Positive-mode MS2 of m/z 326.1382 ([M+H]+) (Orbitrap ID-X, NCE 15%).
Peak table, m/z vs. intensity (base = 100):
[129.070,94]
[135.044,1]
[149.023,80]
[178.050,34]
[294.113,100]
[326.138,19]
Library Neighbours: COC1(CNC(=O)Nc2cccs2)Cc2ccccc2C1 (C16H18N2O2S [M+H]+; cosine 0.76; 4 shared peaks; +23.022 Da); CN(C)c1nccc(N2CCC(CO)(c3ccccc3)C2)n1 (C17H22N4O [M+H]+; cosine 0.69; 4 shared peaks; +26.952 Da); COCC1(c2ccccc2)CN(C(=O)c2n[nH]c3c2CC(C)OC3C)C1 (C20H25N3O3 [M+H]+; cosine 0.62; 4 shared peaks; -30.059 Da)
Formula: C19H19NO4
Fragments: 294.113 C18H16NO3+; 178.050 C9H8NO3+; 149.023 C8H5O3+; 129.070 C10H9+
Neutral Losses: CH4O (methanol) to 294.113
Groups: amide; methoxy; benzene ring
Smiles: COC1(CNC(=O)c2ccc3c(c2)OCO3)Cc2ccccc2C1
